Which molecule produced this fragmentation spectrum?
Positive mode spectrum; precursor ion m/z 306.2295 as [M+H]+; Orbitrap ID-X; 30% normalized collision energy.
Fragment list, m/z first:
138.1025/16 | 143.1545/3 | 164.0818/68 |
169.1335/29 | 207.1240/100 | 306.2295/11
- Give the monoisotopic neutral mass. 305.2216
- Ion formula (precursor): C16H28N5O+
- The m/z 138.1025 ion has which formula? C7H12N3+
- Neutral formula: C16H27N5O
- Rings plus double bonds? 6
- SMILES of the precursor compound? Cc1nn2c(c1C(=O)NCCN1CCCC(C)C1)NCCC2
